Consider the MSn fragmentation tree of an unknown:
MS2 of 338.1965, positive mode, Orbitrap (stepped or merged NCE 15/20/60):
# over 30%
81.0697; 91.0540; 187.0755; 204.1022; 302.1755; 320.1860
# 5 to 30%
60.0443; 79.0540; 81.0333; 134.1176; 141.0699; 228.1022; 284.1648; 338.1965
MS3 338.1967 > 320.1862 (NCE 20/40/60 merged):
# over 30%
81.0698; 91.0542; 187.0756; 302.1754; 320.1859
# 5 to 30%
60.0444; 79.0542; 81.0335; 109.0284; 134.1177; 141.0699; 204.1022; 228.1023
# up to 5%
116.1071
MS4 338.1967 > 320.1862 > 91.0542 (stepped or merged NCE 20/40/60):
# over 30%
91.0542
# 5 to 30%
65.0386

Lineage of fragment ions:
C18H28NO5+ -(H2O)-> C18H26NO4+ -(C11H19NO4)-> C7H7+
ADDUCT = [M+H]+
FORMULA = C18H27NO5
SMILES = CC(C)(O)CC(CO)NC(=O)CC(O)CC(=O)Cc1ccccc1
